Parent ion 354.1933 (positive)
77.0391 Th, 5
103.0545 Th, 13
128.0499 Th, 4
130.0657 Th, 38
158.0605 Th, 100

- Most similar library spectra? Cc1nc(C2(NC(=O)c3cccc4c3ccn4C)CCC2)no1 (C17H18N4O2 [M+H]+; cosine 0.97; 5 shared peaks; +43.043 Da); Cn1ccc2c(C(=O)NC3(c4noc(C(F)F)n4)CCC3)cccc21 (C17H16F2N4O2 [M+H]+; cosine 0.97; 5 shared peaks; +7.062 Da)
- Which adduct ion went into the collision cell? [M+H]+
- State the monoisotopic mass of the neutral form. 353.1852
- Possible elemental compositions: C16H32FNO2S2 (+0.5 ppm), C19H23N5O2 (+2.4 ppm), C15H29ClFN3O3 (-6.0 ppm), C16H27N5O2S (-7.1 ppm), C14H21F2N9 (-7.9 ppm); 33 CHNOPSFCl formulas within 10 ppm
- Best-fit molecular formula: C19H23N5O2
- What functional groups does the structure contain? amide, alcohol, benzene ring, indole
- Output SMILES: N(CC1CC(c2nncn2C)CC1O)C(=O)c1cn(C)c2ccccc12
- Instrument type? Bruker timsTOF Pro 2
- CE: 60 eV
- Collision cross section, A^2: 188.3
